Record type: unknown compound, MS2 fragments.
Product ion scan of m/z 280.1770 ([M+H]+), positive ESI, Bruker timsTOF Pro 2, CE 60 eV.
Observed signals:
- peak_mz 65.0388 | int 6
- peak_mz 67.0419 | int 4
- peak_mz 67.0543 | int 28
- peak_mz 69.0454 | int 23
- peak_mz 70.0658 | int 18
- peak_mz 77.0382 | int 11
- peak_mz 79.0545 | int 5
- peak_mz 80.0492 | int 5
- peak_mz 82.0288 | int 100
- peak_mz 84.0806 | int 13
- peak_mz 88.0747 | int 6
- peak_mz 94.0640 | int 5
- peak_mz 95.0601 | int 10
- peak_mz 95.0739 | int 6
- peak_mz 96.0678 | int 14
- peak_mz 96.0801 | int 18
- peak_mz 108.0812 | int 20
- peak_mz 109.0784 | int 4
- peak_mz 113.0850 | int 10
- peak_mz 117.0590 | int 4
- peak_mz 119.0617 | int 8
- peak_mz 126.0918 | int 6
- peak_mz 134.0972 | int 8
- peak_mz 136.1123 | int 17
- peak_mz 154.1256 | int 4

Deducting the [M+H]+ adduct from the precursor gives 280.1770 - 1.0073 = 279.1697 Da.
Entry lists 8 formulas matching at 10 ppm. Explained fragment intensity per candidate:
C13H21N5O2 +0.7 ppm, 90%
C10H22FN5O3 -3.4 ppm, 39%
C11H20F3N5 +9.5 ppm, 82%
Assigning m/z 113.0850 as C4H9N4+ works for C13H21N5O2; the same peak has no subformula in C11H20F3N5.
Top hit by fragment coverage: C13H21N5O2 [+0.7 ppm, RDBE 6]
Can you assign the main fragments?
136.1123 C9H14N+, loss of C4H8N4O2
108.0812 C7H10N+, loss of C6H12N4O2
96.0801 C6H10N+, loss of C7H12N4O2
96.0678 C5H8N2+, loss of C8H14N3O2
84.0806 C5H10N+, loss of C8H12N4O2
82.0288 C4H4NO+, loss of C9H18N4O
77.0382 C6H5+, loss of C7H17N5O2
70.0658 C4H8N+, loss of C9H14N4O2; pyrrolinium (proline/pyrrolidine immonium)
67.0543 C5H7+, loss of C8H15N5O2
We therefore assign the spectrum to N(C(=O)c1cnnn1C)C1CCCC1N1CCC(O)C1, a compound of formula C13H21N5O2.
